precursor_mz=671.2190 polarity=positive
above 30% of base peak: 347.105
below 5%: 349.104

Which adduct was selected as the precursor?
[2M+Na]+
Molecular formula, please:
C15H20N2O4S
What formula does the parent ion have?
C30H40N4NaO8S2+
Instrument:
Bruker timsTOF Pro 2
Collision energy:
20/40/60 eV combined
CCS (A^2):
257.8
